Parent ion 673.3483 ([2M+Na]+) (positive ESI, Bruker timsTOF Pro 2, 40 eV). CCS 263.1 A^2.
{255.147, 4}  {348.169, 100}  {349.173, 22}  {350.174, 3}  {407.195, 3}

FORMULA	C19H23N3O2
PRECURSOR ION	C38H46N6NaO4+
NAME	N-[2-(4-benzylpiperidin-1-yl)-2-oxoethyl]-1H-pyrrole-2-carboxamide
SMILES	O=C(NCC(=O)N1CCC(Cc2ccccc2)CC1)c1ccc[nH]1
